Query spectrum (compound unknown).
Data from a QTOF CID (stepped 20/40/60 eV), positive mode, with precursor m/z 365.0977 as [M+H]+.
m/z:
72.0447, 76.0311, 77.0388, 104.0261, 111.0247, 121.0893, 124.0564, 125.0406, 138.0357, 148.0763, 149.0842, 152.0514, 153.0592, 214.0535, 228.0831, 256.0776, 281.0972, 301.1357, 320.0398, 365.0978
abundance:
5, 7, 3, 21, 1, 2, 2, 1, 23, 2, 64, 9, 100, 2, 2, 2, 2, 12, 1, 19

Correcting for [M+H]+, the parent compound comes out at 365.0977 - 1.0073 = 364.0904 Da.
Formula: C17H17FN2O4S, +3.1 ppm, RDBE 10 (one of 137 candidates at 10 ppm).
Going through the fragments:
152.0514 C8H7FNO+, loss of C9H11NO3S
138.0357 C7H5FNO+, loss of C10H13NO3S
104.0261 C7H4O+, loss of C10H14FN2O3S
76.0311 C6H4+, loss of C11H14FN2O4S
72.0447 C3H6NO+, loss of C14H12FNO3S
Possible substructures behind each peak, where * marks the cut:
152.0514 *N1CCOc2cccc(F)c21
104.0261 *C(=O)c1cccc(*)c1
76.0311 *c1cccc(*)c1
72.0447 *C(=O)N(C)C
Answer: C17H17FN2O4S, CN(C)C(=O)c1cccc(S(=O)(=O)N2CCOc3cccc(F)c32)c1
